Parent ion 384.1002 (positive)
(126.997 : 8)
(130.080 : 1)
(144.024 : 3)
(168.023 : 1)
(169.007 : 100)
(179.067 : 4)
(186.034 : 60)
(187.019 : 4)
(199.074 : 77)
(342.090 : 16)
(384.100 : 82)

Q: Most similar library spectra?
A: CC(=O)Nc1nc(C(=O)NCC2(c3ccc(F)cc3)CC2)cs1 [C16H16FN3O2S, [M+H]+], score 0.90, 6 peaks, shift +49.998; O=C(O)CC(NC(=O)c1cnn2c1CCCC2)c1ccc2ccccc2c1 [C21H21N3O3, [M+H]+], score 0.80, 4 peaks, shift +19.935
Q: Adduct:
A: [M+H]+
Q: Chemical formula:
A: C17H16F3N3O2S
Q: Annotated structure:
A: n1c(C(=O)NC2CC(c3ccc(C(F)(F)F)cc3)C2)csc1NC(C)=O
Q: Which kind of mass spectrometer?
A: Bruker timsTOF Pro 2
Q: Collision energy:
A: 20 eV
Q: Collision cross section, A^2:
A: 279.5
